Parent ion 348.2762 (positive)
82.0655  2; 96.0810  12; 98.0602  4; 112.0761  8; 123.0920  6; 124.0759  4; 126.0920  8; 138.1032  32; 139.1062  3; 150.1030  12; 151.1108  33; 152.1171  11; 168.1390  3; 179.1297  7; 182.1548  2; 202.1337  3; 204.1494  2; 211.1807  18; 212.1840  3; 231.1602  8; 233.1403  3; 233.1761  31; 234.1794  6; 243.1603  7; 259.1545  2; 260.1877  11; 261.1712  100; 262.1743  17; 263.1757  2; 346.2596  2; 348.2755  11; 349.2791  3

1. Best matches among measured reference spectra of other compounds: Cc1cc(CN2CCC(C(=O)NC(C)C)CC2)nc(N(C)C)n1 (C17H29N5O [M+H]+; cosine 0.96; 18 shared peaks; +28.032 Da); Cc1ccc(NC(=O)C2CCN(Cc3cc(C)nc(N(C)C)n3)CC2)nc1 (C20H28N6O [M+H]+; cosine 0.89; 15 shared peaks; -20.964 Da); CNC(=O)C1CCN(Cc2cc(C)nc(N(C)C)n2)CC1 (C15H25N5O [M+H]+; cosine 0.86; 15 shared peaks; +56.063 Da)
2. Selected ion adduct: [M+H]+
3. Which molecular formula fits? C19H33N5O
4. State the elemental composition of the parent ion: C19H34N5O+
5. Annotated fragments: 261.1712 C14H21N4O+; 151.1108 C10H15O+; 138.1032 C7H12N3+
6. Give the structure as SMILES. Cc1cc(CN2CCC(C(=O)NC(C)C(C)C)CC2)nc(N(C)C)n1
7. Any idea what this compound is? 1-{[2-(dimethylamino)-6-methylpyrimidin-4-yl]methyl}-N-(3-methylbutan-2-yl)piperidine-4-carboxamide
8. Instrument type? Bruker timsTOF Pro 2
9. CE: 40 eV
10. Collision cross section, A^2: 192.2
